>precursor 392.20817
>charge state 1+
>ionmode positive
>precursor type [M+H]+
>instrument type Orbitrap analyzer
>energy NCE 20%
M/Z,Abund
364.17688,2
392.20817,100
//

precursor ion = C22H26N5O2+
formula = C22H25N5O2
smiles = O=C1CN(C2CCN(c3cc(C4CCC4)ncn3)CC2)C(=O)N1c1ccccc1
